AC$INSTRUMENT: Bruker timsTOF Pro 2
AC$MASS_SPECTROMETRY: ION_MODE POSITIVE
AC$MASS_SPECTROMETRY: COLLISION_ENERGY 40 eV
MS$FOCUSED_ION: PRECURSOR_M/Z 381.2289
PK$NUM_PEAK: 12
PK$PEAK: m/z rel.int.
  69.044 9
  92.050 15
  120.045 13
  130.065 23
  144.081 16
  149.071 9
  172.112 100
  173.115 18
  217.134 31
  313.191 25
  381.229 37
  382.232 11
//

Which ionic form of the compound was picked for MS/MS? [M+H]+. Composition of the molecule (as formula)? C22H28N4O2. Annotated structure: O=C(NC1CC(Cn2ccnc2)CC1O)C1(c2cccnc2)CC2(CCC2)C1.
